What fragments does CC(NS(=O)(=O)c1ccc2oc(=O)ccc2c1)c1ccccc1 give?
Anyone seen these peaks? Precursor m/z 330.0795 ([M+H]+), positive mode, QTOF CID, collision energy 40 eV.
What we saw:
strong (>30%): 118.042 [C8H6O+] 146.037 [C9H6O2+] 226.017 [C9H8NO4S+]
medium (5-30%): 91.054 [C7H7+] 117.034 [C8H5O+] 118.066 [C8H8N+] 119.049 [C8H7O+] 145.029 [C9H5O2+] 147.045 [C9H7O2+]
weak (<5%): 79.980 [H2NO2S+] 103.053 [C8H7+] 105.070 [C8H9+] 120.082 [C8H10N+] 163.040 182.026 [C8H8NO2S+] 228.013
